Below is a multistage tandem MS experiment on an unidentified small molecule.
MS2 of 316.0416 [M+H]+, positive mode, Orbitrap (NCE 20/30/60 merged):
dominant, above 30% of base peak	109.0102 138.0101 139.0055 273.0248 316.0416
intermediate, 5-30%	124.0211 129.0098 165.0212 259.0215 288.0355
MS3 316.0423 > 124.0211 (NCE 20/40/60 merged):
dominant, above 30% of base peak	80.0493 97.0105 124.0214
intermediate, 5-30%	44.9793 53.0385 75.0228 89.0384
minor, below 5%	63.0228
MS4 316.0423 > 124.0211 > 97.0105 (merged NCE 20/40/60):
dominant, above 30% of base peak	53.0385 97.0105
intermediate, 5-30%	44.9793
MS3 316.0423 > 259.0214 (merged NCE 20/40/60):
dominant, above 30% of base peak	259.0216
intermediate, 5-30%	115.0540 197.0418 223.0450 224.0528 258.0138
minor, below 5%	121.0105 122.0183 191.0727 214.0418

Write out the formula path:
C14H11ClN5S+ -(C8H5ClN4)-> C6H6NS+ -(CHN)-> C5H5S+
- Top-ranked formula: C14H10ClN5S
- 2D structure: Clc1ccc(C2C=C(c3cccs3)Nc3nnnn32)cc1
